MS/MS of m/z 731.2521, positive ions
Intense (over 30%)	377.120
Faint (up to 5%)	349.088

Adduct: [2M+Na]+
Formula: C16H17F3N4O2
Instrument: Bruker timsTOF Pro 2
Collision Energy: 20/40/60 eV combined
Ccs: 248.7
